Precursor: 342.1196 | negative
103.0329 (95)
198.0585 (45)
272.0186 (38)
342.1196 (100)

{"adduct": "[M-H]-", "neutral_mass": "343.1276", "formula": "C16H25NO3S2", "precursor_ion": "C16H24NO3S2-", "fragments": "198.0585 C9H12NO2S-", "smiles": "O=S(=O)(NCC1(OC)CCSCC1)c1ccc(CCC)cc1", "instrument": "Orbitrap ID-X", "collision_energy": "merged NCE 20/30/60"}
